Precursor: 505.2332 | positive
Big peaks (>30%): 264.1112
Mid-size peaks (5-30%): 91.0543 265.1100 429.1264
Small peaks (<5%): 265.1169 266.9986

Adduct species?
[2M+Na]+
What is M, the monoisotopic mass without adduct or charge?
241.1215
Give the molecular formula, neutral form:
C14H15N3O
Peak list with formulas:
264.1112 C14H15N3NaO+, 91.0543 C7H7+
List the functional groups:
amide; benzene ring; pyrazole
SMILES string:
Cc1cc(C(=O)NC2CC2c2ccccc2)[nH]n1
Which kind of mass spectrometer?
Bruker timsTOF Pro 2
Collision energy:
40 eV
Collision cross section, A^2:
226.1
